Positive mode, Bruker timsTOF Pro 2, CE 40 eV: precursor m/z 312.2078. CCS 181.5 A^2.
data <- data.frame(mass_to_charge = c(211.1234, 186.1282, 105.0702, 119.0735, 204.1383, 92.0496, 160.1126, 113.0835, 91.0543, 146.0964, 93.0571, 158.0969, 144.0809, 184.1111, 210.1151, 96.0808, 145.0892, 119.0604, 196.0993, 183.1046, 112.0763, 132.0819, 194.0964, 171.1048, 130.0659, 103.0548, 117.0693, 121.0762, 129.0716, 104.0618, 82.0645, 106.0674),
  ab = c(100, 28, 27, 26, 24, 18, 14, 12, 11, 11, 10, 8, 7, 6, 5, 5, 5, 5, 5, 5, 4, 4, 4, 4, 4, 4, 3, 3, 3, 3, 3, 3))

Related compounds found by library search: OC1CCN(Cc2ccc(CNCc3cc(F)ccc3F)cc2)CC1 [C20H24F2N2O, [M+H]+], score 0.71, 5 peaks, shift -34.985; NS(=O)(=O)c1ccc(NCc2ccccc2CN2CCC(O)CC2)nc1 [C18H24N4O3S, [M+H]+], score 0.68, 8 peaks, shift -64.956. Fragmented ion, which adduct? [M+H]+. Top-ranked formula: C19H25N3O. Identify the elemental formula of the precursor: C19H26N3O+. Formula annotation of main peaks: 211.1234 C14H15N2+, 204.1383 C13H18NO+, 186.1282 C13H16N+, 160.1126 C11H14N+, 119.0735 C8H9N+, 113.0835 C6H11NO+, 105.0702 C8H9+, 92.0496 C6H6N+. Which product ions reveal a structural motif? 91.0543 = benzyl/tropylium. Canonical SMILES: c1(NCc2ccc(CN3CCC(O)CC3)cc2)cccc(C)n1.
